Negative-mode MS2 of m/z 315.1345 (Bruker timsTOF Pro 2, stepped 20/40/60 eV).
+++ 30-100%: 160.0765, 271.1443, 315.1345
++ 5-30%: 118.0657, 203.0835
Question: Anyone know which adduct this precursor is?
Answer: [M-H]-
Question: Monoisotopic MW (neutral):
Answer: 316.1423
Question: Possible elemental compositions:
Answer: C17H20N2O4 (-1.7 ppm), C13H16N8O2 (+6.8 ppm), C15H25O5P (-6.9 ppm), C15H25FN2S2 (-8.0 ppm); 45 CHNOPSFCl formulas within 10 ppm
Question: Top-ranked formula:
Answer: C17H20N2O4
Question: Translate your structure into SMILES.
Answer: c1cc(C(=O)N2CCC(C)(C(=O)O)C2)cc2c1N(C(C)=O)CC2
Question: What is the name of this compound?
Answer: 1-(1-acetyl-2,3-dihydro-1H-indole-5-carbonyl)-3-methylpyrrolidine-3-carboxylic acid
